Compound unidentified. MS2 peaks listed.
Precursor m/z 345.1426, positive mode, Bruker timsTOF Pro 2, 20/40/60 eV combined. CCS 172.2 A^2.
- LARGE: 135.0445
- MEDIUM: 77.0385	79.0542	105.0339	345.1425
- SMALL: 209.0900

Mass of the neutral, [M+H]+ basis: 345.1426 - 1.0073 = 344.1353 Da
The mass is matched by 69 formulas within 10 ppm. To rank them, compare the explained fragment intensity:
C17H23F2O3P +0.1 ppm, 100%
C18H23ClF2O2 -0.4 ppm, 100%
C16H19F3N2O3 +1.6 ppm, 100%
C14H16N8O3 +2.3 ppm, 100%
C18H20N2O5 -5.5 ppm, 100%
The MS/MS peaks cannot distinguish C16H19F3N2O3 from C14H16N8O3. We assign C16H19F3N2O3 (+1.6 ppm error, RDBE 7).
Assigned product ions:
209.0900 C8H12F3N2O+, loss of C8H8O2
135.0445 C8H7O2+, loss of C8H13F3N2O
105.0339 C7H5O+, loss of C9H15F3N2O2
79.0542 C6H7+, loss of C10H13F3N2O3
77.0385 C6H5+, loss of C10H15F3N2O3; phenyl
Conclusion: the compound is CCN(Cc1cccc2c1OCO2)C1CCN(CC(F)(F)F)C1=O, formula C16H19F3N2O3.
